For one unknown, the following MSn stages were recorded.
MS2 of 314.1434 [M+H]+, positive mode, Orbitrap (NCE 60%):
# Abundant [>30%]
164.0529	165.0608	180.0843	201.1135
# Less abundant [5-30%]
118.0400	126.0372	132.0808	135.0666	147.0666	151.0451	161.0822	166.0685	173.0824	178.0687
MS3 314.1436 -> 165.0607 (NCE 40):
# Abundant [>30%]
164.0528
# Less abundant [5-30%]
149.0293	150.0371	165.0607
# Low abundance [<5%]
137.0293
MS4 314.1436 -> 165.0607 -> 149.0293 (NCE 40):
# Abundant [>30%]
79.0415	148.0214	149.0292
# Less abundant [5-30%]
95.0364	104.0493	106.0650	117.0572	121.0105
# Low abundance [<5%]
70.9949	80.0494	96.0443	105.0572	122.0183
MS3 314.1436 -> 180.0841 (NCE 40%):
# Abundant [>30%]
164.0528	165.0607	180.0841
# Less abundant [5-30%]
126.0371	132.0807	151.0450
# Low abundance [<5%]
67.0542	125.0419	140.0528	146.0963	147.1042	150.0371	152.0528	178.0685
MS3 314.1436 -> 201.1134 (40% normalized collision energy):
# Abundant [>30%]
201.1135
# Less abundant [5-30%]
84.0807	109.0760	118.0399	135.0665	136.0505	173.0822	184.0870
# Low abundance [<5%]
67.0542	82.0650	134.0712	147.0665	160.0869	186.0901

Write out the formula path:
C16H20N5S+ -(C7H9N4)-> C9H11NS+ -(CH4)-> C8H7NS+
C16H20N5S+ -(C6H6N4)-> C10H14NS+
C16H20N5S+ -(C5H7NS)-> C11H13N4+
FORMULA: C16H19N5S
SMILES: CCc1csc(C2CCCN(c3ncnc4[nH]ccc34)C2)n1
